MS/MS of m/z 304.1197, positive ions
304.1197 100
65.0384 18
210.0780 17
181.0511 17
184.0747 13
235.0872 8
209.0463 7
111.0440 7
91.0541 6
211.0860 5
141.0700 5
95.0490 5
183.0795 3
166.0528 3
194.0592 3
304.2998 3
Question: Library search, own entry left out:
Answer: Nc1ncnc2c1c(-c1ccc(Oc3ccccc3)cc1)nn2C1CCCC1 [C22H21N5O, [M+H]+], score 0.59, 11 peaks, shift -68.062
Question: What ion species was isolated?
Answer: [M+H]+
Question: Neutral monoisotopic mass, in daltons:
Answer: 303.1120
Question: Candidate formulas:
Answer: C17H13N5O (+1.4 ppm), C9H14F5N5O (+1.9 ppm), C10H23Cl2N3O3 (+2.6 ppm), C17H21NS2 (+2.9 ppm), C15H18N3O2P (-4.1 ppm); 19 CHNOPSFCl formulas within 5 ppm
Question: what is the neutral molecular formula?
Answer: C17H13N5O
Question: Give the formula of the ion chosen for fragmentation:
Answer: C17H14N5O+
Question: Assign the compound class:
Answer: Benzenoids > Benzene and substituted derivatives > Diphenylethers
Question: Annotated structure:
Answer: Nc1ncnc2n[nH]c(-c3ccc(Oc4ccccc4)cc3)c12
Question: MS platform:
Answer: Orbitrap ID-X
Question: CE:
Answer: stepped or merged NCE 20/60
